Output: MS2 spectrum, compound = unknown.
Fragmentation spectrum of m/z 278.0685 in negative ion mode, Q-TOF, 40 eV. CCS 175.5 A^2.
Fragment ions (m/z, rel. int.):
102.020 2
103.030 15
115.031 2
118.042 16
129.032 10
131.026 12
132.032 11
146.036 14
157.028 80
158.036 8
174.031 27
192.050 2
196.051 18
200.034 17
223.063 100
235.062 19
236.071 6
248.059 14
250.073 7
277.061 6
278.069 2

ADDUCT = [M-H]-
NEUTRAL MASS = 279.0756
PRECURSOR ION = C14H8N5O2-
FRAGMENTS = 250.073 C13H8N5O-; 200.034 C9H4N4O2-; 146.036 C7H4N3O-; 131.026 C7H3N2O-; 118.042 C6H4N3-; 103.030 C6H3N2-
NEUTRAL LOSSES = CO (carbon monoxide) to 250.073
FORMULA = C14H9N5O2
RDBE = 13
GROUPS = benzene ring, pyridine, imidazole
SMILES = O=c1[nH]c2cccc(-c3nc(-c4ccncc4)no3)c2[nH]1
